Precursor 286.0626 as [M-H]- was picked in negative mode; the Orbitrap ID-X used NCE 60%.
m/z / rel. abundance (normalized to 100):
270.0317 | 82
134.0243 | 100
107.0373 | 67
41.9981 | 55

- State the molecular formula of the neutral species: C16H14ClNO2
- Which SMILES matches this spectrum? COc1cccc(NC(=O)C=Cc2ccc(Cl)cc2)c1
